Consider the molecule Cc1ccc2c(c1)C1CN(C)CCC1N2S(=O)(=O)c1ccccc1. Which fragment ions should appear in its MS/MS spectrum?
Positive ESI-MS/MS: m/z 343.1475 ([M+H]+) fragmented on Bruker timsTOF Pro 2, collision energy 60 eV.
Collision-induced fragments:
144.081 100 = C10H10N+
158.097 72 = C11H12N+
133.089 70 = C9H11N+
132.081 68 = C9H10N+
146.097 34 = C10H12N+
143.073 31 = C10H9N+
172.112 28 = C12H14N+
187.124 21 = C12H15N2+
131.073 21 = C9H9N+
170.097 20 = C12H12N+
172.101 18 = C11H12N2+
173.109 17
130.066 13 = C9H8N+
156.082 12 = C11H10N+
117.057 10
82.065 10 = C5H8N+
